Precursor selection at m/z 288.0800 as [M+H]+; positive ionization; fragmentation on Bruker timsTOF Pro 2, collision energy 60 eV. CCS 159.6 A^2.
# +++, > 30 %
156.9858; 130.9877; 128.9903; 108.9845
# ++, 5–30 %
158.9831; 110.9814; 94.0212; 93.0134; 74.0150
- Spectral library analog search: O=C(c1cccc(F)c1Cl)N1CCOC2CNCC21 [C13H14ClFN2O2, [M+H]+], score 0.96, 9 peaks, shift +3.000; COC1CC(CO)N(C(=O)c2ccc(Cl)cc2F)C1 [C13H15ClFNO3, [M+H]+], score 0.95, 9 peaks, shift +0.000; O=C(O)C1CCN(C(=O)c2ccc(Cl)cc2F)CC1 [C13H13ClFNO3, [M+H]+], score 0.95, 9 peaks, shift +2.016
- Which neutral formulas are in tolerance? C13H15ClFNO3 (+1.0 ppm), C9H14ClN7S (+2.5 ppm), C11H11F6NO (-6.1 ppm), C14H10FN3O3 (+7.3 ppm), C6H9F4N7O2 (-9.3 ppm); 39 CHNOPSFCl formulas within 10 ppm
- Write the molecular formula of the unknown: C13H15ClFNO3
- Annotated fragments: 156.9858 C7H3ClFO+; 128.9903 C6H3ClF+; 108.9845 C6H2Cl+
- Any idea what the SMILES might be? CC(C)CC(NC(=O)c1c(F)cccc1Cl)C(=O)O
